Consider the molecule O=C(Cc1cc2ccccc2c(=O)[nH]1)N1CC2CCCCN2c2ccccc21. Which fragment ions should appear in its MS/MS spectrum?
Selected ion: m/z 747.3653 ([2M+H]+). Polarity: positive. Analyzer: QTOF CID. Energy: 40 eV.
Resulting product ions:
158.061; 2 C10H8NO+ / 189.139; 19 C12H17N2+ / 215.119; 3 C13H15N2O+ / 374.187; 100 C23H24N3O2+
